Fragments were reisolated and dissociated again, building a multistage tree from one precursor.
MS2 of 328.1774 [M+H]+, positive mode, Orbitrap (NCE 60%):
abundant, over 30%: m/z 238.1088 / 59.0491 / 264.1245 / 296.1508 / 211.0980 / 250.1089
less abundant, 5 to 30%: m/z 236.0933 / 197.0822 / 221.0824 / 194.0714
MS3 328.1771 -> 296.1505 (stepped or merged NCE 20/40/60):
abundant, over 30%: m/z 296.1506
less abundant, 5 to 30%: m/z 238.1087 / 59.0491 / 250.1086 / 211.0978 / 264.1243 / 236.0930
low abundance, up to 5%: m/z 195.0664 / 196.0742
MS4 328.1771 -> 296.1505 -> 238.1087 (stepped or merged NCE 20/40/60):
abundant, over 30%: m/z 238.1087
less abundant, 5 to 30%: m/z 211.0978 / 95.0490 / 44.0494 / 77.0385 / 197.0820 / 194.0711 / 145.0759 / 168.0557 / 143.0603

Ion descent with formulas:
C17H22N5O2+ -(CH4O)-> C16H18N5O+ -(C3H6O)-> C13H12N5+
formula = C17H21N5O2
smiles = c1(-n2ncc3c(N(CCOC)CCOC)ncnc32)ccccc1
